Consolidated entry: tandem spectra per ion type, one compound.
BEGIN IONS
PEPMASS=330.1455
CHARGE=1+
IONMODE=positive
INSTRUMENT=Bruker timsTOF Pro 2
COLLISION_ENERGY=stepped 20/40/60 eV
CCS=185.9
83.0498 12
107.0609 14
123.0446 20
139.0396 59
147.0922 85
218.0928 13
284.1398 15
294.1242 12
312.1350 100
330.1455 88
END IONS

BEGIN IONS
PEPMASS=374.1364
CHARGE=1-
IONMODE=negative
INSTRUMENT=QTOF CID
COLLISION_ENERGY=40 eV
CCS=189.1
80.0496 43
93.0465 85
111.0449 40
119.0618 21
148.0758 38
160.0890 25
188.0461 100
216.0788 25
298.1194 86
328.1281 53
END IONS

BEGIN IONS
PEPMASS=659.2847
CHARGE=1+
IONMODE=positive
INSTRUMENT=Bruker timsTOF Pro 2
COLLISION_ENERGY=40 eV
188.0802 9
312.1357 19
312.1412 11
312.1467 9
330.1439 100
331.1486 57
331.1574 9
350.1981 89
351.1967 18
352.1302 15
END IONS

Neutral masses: 329.1382 from 330.1455 as [M+H]+, 329.1382 from 374.1364 as [M+HCOO]-, 329.1387 from 659.2847 as [2M+H]+.
Composition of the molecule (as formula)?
C17H19N3O4
Assigned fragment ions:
from the [M+HCOO]- precursor, 298.1194 C16H16N3O3-; 188.0461 C9H6N3O2-; 111.0449 C6H7O2-; 93.0465 C5H5N2-; 80.0496 C5H6N-
Annotated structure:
Cc1cc(CO)oc1C(=O)NC1CCCN(c2cccnc2)C1=O
